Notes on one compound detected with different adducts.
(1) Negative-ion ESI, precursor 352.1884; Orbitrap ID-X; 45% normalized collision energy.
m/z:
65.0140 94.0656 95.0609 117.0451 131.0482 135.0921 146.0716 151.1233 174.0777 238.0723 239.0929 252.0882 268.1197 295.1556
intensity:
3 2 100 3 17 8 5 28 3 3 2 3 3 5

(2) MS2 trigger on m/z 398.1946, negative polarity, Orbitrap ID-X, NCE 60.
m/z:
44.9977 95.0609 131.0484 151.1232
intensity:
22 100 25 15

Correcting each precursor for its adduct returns 353.1957 from 352.1884 as [M-H]-; 353.1964 from 398.1946 as [M+HCOO]-.
What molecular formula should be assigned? C18H23N7O. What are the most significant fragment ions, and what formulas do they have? from the [M-H]- precursor, 174.0777 C8H8N5-; 151.1233 C9H15N2-; 146.0716 C8H8N3-; 135.0921 C8H11N2-; 95.0609 C5H7N2-. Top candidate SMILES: CCc1c(C(=O)Nc2cccc(-c3nnnn3C)c2)cnn1C(C)(C)C.
